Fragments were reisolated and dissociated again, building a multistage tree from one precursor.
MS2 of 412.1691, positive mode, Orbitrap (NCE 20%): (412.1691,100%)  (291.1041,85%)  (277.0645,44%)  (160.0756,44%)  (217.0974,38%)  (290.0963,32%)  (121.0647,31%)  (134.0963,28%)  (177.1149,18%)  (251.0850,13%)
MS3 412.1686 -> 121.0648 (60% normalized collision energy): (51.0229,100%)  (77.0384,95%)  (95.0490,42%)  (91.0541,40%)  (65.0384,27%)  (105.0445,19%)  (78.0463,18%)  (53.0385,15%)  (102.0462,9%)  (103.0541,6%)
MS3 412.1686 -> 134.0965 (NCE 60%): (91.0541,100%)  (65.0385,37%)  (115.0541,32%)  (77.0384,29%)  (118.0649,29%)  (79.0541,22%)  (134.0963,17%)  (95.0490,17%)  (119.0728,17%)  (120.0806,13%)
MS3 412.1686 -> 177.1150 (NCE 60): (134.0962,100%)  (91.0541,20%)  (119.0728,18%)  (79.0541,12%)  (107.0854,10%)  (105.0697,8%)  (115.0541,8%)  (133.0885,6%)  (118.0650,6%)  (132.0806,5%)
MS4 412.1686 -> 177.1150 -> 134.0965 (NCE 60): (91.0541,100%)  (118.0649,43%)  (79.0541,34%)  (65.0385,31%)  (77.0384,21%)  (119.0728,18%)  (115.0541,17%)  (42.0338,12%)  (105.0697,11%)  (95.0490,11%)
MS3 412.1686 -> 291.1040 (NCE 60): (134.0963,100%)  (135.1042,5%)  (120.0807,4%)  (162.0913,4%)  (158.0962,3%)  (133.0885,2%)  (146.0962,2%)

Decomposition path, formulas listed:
C22H26N3O3S+ -(C14H17N3O2S)-> C8H9O+
C22H26N3O3S+ -(C13H14N2O3S)-> C9H12N+
C22H26N3O3S+ -(C11H11N2O2S)-> C11H15NO+ -(C2H3O)-> C9H12N+
{"adduct": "[M+H]+", "formula": "C22H25N3O3S", "smiles": "o1c(COc2c(C)cccc2C)nnc1SCC(=O)Nc1c(C)cc(C)cc1C", "name": "2-({5-[(2,6-dimethylphenoxy)methyl]-1,3,4-oxadiazol-2-yl}sulfanyl)-N-(2,4,6-trimethylphenyl)acetamide"}
